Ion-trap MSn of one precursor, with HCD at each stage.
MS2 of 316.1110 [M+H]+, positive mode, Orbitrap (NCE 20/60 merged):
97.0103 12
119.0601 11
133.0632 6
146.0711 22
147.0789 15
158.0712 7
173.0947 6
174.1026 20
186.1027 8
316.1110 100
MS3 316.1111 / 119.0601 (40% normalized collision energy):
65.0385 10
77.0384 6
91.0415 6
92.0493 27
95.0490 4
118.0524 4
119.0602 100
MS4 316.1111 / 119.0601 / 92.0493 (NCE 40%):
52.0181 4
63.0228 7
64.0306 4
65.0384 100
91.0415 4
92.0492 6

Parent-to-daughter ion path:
C16H18N3O2S+, minus C9H11NO2S gives C7H7N2+, minus CHN gives C6H6N+
What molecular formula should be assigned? C16H17N3O2S. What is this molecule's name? 2-{2-[(3-hydroxypropyl)amino]-1H-benzimidazol-1-yl}-1-(2-thienyl)ethanone. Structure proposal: O=C(Cn1c(NCCCO)nc2ccccc21)c1cccs1.
